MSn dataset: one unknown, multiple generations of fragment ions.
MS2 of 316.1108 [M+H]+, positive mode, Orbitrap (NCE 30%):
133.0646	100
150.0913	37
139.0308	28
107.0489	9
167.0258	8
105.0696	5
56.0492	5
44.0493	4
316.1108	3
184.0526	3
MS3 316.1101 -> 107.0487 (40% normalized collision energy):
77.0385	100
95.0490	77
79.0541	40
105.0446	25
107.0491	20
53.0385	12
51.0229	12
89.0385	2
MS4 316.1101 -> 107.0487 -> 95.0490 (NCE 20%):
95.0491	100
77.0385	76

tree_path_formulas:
C18H19ClNO2+ -(C11H12ClNO)-> C7H7O+ -(C)-> C6H7O+
FORMULA	C18H18ClNO2
SMILES	O=C(CCc1cccc(Cl)c1)NCC1COc2ccccc21
